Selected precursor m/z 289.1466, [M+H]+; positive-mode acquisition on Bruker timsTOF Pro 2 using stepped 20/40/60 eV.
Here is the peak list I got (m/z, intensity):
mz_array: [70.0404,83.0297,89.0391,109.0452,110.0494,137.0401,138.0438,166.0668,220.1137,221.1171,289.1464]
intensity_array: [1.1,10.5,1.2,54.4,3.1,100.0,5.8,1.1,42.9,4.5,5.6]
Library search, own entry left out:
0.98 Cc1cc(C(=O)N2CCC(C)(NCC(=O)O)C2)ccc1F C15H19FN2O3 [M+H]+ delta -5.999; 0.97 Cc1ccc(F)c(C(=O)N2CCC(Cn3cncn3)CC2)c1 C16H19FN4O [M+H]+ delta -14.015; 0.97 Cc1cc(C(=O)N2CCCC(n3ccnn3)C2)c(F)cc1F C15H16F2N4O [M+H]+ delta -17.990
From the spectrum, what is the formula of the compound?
C15H17FN4O
Identify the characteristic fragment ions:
109.0452 = fluorobenzyl
What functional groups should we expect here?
amide; benzene ring; piperidine; aryl fluoride
Structural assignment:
Cc1ccc(C(=O)N2CCC(n3cncn3)CC2)cc1F
Annotated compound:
1-(3-fluoro-4-methylbenzoyl)-4-(1H-1,2,4-triazol-1-yl)piperidine
